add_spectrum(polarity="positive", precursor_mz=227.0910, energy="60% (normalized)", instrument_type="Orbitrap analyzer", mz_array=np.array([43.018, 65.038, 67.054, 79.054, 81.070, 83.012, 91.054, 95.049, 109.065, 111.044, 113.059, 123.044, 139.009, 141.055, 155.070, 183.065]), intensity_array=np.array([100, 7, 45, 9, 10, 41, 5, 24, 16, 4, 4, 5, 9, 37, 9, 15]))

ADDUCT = [M+H]+
FORMULA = C11H14O5
FRAGMENTS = 141.055 C7H9O3+, 95.049 C6H7O+, 83.012 C4H3O2+, 67.054 C5H7+, 43.018 C2H3O+
CLASS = Organoheterocyclic compounds > Pyrans > Pyranones and derivatives
NAME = 4,8-Dihydroxy-3,7,8-trimethyl-5,7-dihydropyrano(4,3-b)pyran-2-one
SMILES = Cc1c(O)c2c(oc1=O)C(C)(O)C(C)OC2
